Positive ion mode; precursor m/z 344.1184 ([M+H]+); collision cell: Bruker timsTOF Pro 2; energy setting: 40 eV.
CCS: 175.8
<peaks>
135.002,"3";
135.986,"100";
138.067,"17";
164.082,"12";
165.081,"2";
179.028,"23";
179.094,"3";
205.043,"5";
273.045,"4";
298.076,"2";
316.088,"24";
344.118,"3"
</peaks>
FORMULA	C16H17N5O2S
GROUPS	amide; nitrile; piperazine; thiophene; pyrimidine
SMILES	N#Cc1ccsc1C(=O)N1CCN(c2nccc(OCC)n2)CC1
NAME	2-[4-(4-ethoxypyrimidin-2-yl)piperazine-1-carbonyl]thiophene-3-carbonitrile
